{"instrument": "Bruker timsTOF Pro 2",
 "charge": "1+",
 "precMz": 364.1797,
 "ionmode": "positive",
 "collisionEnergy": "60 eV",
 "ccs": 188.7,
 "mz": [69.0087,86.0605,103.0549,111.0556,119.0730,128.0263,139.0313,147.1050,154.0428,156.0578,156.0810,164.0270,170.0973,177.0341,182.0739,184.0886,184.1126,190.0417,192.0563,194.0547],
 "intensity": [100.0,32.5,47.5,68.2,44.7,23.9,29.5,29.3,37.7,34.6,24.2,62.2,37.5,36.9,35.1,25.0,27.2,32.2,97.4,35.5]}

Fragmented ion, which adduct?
[M+H]+
Which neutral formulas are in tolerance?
C12H28F2N3O5P (-2.9 ppm), C19H26ClN3O2 (+2.9 ppm), C13H27F2NO8 (+5.4 ppm), C20H21N5O2 (+8.0 ppm); 54 CHNOPSFCl formulas within 10 ppm
Best-fit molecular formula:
C19H26ClN3O2
Q: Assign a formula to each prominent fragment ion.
164.0270 C9H7ClN+; 111.0556 C5H7N2O+; 69.0087 C2HN2O+
Inferred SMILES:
CCc1ccc(Cl)c(CC)c1NC(=O)CCCc1nc(C(C)C)no1
